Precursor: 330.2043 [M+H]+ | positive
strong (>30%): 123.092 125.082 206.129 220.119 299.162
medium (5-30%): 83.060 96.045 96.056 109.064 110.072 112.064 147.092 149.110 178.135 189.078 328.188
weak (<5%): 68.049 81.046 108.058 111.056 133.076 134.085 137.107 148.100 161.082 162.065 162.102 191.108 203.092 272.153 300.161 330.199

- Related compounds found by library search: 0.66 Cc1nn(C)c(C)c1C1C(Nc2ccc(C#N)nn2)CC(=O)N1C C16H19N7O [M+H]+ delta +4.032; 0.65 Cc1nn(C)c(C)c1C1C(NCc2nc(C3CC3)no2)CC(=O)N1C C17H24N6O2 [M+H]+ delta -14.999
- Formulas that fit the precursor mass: C16H23N7O (+1.9 ppm), C14H28N5O2P (-3.2 ppm), C10H25F2N7O3 (-5.1 ppm); 23 CHNOPSFCl formulas within 10 ppm
- From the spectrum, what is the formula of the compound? C16H23N7O
- Which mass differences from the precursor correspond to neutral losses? CH5N (methylamine) to 299.162
- Index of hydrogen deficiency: 9
- Identify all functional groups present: lactam, secondary amine, pyrazole, pyrimidine
- Connectivity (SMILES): Cc1nn(C)c(C)c1C1C(NCc2nccc(N)n2)CC(=O)N1C
- Which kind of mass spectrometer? Bruker timsTOF Pro 2
- CE: stepped 20/40/60 eV
- Collision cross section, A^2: 179.1
